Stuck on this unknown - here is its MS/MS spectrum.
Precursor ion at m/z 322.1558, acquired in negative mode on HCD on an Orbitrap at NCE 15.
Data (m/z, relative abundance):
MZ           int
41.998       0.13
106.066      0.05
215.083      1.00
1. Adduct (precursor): [M-H]-
2. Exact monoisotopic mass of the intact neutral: 323.1634
3. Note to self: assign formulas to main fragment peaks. 215.083 C12H11N2O2-; 106.066 C7H8N-; 41.998 CNO-
4. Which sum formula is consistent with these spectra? C19H21N3O2
5. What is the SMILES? Cc1ccccc1NC(=O)NCC(O)c1ccc2c(ccn2C)c1
